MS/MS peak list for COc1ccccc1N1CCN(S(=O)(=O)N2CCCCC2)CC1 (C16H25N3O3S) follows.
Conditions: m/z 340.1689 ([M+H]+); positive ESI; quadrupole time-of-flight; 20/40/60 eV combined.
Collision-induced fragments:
strong (>30%): 340.1699 [C16H26N3O3S+] 191.1189 [C11H15N2O+] 150.0923 [C9H12NO+] 135.0686 [C8H9NO+]
medium (5-30%): 255.0808 [C11H15N2O3S+] 134.0609 [C8H8NO+]
weak (<5%): 120.0452 [C7H6NO+]
CCS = 176.8
